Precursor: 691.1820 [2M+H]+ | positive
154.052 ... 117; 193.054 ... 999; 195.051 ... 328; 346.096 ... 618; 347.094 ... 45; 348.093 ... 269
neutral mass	345.0880
formula	C17H16ClN3O3
fragments	346.096 C17H17ClN3O3+; 154.052 C7H8NO3+
name	1-(5-chloro-1-methyl-1H-1,3-benzodiazol-2-yl)ethyl 1-methyl-2-oxo-1,2-dihydropyridine-4-carboxylate
smiles	CC(OC(=O)c1ccn(C)c(=O)c1)c1nc2cc(Cl)ccc2n1C
instrument	Bruker timsTOF Pro 2
collision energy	40 eV
ccs	239.5
